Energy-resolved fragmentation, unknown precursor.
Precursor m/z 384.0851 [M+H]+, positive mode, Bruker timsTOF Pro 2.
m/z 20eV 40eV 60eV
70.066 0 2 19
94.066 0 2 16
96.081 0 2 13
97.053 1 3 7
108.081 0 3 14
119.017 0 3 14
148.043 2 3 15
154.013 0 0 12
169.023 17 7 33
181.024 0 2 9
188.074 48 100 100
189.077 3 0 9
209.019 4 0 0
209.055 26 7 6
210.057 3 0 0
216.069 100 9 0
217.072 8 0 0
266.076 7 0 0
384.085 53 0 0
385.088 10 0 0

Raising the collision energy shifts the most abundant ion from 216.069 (C9H14NO3S+) to 188.074 (C8H14NO2S+).
What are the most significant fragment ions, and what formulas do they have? 216.069 C9H14NO3S+; 188.074 C8H14NO2S+; 169.023 C7H6FN2S+; 154.013 C7H5FNS+; 148.043 C5H10NO2S+; 119.017 C4H7O2S+; 108.081 C7H10N+; 96.081 C6H10N+
Anyone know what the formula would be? C16H18FN3O3S2
SMILES: O=S1(=O)CCC(N(CC(=O)Nc2nc3ccc(F)cc3s2)C2CC2)C1
